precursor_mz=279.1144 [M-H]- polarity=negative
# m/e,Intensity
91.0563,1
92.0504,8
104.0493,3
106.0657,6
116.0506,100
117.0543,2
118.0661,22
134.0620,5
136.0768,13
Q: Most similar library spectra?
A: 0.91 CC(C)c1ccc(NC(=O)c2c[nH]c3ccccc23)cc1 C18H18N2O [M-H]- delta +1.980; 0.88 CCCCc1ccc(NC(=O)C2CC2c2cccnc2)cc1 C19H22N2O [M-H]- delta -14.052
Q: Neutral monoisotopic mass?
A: 280.1212
Q: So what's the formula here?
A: C17H16N2O2
Q: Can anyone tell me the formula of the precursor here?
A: C17H15N2O2-
Q: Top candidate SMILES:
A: O=C(Nc1ccc(CCO)cc1)c1c[nH]c2ccccc12
Q: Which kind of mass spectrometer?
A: Bruker timsTOF Pro 2
Q: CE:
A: 60 eV
Q: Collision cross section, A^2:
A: 172.5
